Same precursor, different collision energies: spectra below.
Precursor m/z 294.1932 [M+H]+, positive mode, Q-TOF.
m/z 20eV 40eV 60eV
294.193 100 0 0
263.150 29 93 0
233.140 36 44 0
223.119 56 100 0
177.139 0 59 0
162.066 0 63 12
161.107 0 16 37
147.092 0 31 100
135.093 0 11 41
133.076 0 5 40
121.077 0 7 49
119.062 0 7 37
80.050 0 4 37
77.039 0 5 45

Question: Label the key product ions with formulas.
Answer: 263.150 C13H19N4O2+; 233.140 C12H17N4O+; 223.119 C10H15N4O2+; 162.066 C8H8N3O+; 161.107 C10H13N2+; 133.076 C8H9N2+; 119.062 C7H7N2+; 80.050 C5H6N+
Question: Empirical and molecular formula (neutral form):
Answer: C14H23N5O2
Question: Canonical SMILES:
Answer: CC1CN(c2ccc(C(=O)NCCO)nn2)CC(C)N1C
